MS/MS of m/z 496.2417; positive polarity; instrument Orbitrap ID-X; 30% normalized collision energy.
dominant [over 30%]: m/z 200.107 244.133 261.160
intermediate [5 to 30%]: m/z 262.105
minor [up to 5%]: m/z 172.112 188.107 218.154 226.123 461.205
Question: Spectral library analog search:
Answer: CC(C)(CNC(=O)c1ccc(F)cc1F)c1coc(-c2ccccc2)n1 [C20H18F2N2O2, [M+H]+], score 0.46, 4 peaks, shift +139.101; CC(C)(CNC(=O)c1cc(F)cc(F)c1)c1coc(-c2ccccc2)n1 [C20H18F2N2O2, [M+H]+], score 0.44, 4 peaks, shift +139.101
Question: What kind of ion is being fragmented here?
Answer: [M+H]+
Question: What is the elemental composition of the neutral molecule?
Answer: C25H32F3N3O4
Question: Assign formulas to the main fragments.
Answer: 261.160 C15H21N2O2+, 244.133 C15H18NO2+, 200.107 C13H14NO+
Question: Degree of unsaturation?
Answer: 10
Question: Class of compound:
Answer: Organoheterocyclic compounds > Indoles and derivatives > Indolecarboxylic acids and derivatives
Question: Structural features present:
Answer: amide, alcohol, secondary amine, aniline nitrogen, benzene ring, trifluoromethyl
Question: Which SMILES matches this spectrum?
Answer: CC(Cc1cc2c(c(C(N)=O)c1)N(CCCO)CC2)NCCOc1ccccc1OCC(F)(F)F
Question: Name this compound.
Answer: Silodosin
